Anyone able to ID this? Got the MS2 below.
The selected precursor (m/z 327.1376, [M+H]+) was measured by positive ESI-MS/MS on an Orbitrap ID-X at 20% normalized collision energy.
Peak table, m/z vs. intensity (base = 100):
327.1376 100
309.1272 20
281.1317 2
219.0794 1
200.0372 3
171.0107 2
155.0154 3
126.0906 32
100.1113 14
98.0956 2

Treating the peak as [M+H]+ leaves a neutral of 327.1376 - 1.0073 = 326.1303 Da.
Mass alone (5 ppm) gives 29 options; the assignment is C15H22N2O4S, error +0.9 ppm, RDBE 6.
Here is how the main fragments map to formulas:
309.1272 C15H21N2O3S+, loss of water (H2O)
200.0372 C8H10NO3S+, loss of C7H13NO
155.0154 C7H7O2S+, loss of C8H16N2O2
126.0906 C7H12NO+, loss of C8H11NO3S
100.1113 C6H14N+, loss of C9H9NO4S
Matched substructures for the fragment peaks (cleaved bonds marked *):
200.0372 *CNS(=O)(=O)c1cccc(OC)c1
126.0906 *C(=O)N1CCCCCC1
100.1113 *N1CCCCCC1
In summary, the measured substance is COc1cccc(S(=O)(=O)NCC(=O)N2CCCCCC2)c1, of composition C15H22N2O4S.
